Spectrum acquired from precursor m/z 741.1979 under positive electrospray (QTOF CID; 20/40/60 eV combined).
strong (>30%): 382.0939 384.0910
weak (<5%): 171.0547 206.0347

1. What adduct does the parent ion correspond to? [2M+Na]+
2. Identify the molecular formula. C18H18ClN3O3
3. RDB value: 11
4. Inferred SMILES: COc1cc(Cl)c(C)cc1NCc1nc(-c2ccccc2OC)no1
